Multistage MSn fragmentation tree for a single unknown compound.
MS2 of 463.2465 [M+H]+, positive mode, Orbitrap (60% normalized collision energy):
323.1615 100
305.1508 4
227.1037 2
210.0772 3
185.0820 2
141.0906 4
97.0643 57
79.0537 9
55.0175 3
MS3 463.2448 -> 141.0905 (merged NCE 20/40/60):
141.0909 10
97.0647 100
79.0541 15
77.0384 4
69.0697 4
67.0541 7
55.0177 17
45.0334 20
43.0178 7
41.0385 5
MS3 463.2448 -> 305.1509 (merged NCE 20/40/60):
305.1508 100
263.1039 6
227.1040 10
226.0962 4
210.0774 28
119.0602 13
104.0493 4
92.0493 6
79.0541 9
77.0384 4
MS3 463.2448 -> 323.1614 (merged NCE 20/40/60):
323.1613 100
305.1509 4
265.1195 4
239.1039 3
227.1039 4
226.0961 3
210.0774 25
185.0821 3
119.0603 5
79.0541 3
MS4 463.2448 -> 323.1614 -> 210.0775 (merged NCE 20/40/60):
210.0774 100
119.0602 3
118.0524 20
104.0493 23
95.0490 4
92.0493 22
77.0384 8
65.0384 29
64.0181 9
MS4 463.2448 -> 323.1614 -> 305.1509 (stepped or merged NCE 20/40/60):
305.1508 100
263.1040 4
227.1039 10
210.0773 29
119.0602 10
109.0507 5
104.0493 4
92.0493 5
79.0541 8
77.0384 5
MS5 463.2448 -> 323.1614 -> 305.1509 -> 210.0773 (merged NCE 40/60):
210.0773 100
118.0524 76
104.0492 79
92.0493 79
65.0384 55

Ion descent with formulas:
C25H31N6O3+ -(C17H18N6O)-> C8H13O2+
C25H31N6O3+ -(C8H14O3)-> C17H17N6+
C25H31N6O3+ -(C8H12O2)-> C17H19N6O+ -(C6H11NO)-> C11H8N5+
C25H31N6O3+ -(C8H12O2)-> C17H19N6O+ -(H2O)-> C17H17N6+ -(C6H9N)-> C11H8N5+
- Elemental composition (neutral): C25H30N6O3
- Canonical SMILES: C1COC2(CCC(n3ncc4c(N5CC6CCC(C5)O6)nc(-c5ccc(N)cc5)nc43)CC2)O1
